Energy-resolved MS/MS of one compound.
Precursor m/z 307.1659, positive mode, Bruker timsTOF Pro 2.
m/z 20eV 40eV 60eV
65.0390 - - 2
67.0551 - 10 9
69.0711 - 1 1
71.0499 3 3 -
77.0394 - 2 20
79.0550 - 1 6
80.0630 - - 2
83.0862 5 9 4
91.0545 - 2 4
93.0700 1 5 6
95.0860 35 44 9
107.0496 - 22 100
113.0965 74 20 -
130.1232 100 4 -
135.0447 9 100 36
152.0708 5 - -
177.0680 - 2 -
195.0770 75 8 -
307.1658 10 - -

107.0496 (C7H7O+) becomes the base peak at high energy, while 130.1232 (C7H16NO+) holds that role at low energy.
Ionized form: [M+H]+
Which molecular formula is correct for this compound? C16H22N2O4
Annotation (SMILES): CCC1CC(NC(=O)NCc2ccc(C(=O)O)cc2)CCO1
